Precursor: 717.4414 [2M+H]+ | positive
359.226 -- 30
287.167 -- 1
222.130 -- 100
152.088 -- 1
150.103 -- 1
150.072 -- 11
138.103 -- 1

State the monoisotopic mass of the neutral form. 358.2169. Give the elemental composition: C20H27FN4O. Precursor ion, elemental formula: C40H55F2N8O2+. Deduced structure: CC1(C)COC(c2cccc(F)c2)CN1Cc1nnc2n1CCCCC2. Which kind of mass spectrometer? Bruker timsTOF Pro 2. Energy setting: 60 eV. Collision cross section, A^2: 256.8.
